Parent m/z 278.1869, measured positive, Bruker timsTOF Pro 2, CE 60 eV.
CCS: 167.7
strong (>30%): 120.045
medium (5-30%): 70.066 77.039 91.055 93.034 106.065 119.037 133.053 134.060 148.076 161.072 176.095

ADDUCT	[M+H]+
NEUTRAL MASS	277.1790
PRECURSOR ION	C15H24N3O2+
FRAGMENTS	176.095 C10H12N2O+, 120.045 C7H6NO+, 93.034 C6H5O+
FORMULA	C15H23N3O2
GROUPS	amide; phenol; tertiary amine; aniline nitrogen; benzene ring; piperazine
SMILES	CN(C)C(=O)CCN1CCN(c2ccccc2O)CC1
NAME	3-[4-(2-hydroxyphenyl)piperazin-1-yl]-N,N-dimethylpropanamide
